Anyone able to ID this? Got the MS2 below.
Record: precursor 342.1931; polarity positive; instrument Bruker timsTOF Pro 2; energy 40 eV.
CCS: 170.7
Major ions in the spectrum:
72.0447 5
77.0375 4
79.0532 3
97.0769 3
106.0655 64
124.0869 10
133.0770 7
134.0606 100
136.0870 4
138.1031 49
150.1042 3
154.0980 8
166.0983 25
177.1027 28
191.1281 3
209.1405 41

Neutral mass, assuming [M+H]+: 342.1931 - 1.0073 = 341.1858 Da.
Mass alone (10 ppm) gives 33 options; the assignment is C18H23N5O2, error +1.9 ppm, RDBE 10.
Assign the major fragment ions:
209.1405 C10H17N4O+, loss of C8H7NO
177.1027 C10H13N2O+, loss of C8H11N3O
166.0983 C8H12N3O+, loss of C10H12N2O
138.1031 C7H12N3+, loss of C11H12N2O2
134.0606 C8H8NO+, loss of C10H16N4O
124.0869 C6H10N3+, loss of C12H14N2O2
106.0655 C7H8N+, loss of C11H16N4O2
Rough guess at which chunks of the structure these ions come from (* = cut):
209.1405 *N1CCOC(c2ccnc(N(C)C)n2)C1
138.1031 *C(*)c1ccnc(N(C)C)n1
134.0606 *C(=O)Cc1ccc(C)nc1
124.0869 *c1ccnc(N(C)C)n1
Taken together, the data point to 1-{2-[2-(dimethylamino)pyrimidin-4-yl]morpholin-4-yl}-2-(6-methylpyridin-3-yl)ethan-1-one (C18H23N5O2; C1C(c2ccnc(N(C)C)n2)OCCN1C(=O)Cc1ccc(C)nc1).
